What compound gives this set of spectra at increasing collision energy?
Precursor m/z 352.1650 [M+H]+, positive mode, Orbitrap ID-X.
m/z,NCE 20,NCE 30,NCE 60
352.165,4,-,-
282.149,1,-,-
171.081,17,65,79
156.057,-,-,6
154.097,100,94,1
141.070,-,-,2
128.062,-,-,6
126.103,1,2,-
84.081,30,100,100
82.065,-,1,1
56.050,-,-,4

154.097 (C7H12N3O+) rules the low-energy spectrum, and 84.081 (C5H10N+) rules the high-energy one.
{"fragments": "171.081 C12H11O+; 154.097 C7H12N3O+; 84.081 C5H10N+", "formula": "C20H21N3O3", "smiles": "COc1ccc2cccc(CC(=O)N3CCCCC3c3ncon3)c2c1"}
